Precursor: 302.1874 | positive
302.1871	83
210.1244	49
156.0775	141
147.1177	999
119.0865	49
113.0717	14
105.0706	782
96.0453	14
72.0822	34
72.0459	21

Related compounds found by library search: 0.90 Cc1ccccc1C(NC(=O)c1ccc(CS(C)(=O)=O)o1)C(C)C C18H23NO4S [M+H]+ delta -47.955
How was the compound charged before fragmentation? [M+H]+
If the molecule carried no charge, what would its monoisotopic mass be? 301.1790
Which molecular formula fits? C17H23N3O2
Annotated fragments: 156.0775 C6H10N3O2+; 147.1177 C11H15+; 105.0706 C8H9+
Total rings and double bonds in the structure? 8
Molecular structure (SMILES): Cc1cc(CNC(=O)NC(c2ccccc2C)C(C)C)on1
Record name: 3-[(3-methyl-1,2-oxazol-5-yl)methyl]-1-[2-methyl-1-(2-methylphenyl)propyl]urea
Instrument: Bruker timsTOF Pro 2
Energy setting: 20 eV
